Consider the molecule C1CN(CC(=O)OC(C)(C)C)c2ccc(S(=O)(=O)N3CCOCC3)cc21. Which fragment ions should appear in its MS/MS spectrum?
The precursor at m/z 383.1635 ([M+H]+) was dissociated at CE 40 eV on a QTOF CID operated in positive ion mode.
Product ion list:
strong (>30%): 131.073 [C9H9N+] 176.071 [C10H10NO2+] 192.066
medium (5-30%): 232.134 [C14H18NO2+]
